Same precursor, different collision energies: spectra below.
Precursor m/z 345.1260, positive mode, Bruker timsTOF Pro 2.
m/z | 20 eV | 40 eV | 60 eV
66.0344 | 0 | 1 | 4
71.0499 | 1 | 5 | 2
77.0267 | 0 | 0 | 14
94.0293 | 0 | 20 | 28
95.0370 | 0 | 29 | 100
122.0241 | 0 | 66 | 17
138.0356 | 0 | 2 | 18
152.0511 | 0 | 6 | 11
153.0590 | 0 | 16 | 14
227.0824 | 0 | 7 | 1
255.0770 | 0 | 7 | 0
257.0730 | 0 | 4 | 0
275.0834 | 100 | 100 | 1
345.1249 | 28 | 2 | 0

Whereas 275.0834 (C14H15N2O2S+) is the most intense fragment under gentle conditions, 95.0370 (C5H5NO+) prevails under harsh ones.
What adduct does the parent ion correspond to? [M+H-H2O]+
Formula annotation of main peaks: 275.0834 C14H15N2O2S+; 152.0511 C11H6N+; 138.0356 C7H8NS+; 95.0370 C5H5NO+; 94.0293 C5H4NO+; 77.0267 C5H3N+
Proposed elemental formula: C18H22N2O4S
Top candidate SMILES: COc1cc2c(cc1OC)C(CC(=O)O)N(Cc1csc(C)n1)CC2
